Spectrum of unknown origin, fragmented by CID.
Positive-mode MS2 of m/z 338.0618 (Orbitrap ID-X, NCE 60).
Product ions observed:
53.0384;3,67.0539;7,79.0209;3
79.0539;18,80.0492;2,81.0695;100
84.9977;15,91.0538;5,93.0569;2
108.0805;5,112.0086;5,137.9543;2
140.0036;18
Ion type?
[M+H]+
Provide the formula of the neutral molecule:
C14H15N3O3S2
Translate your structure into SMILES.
CS(=O)(=O)c1sccc1-c1noc(C2(C#N)CCCCC2)n1
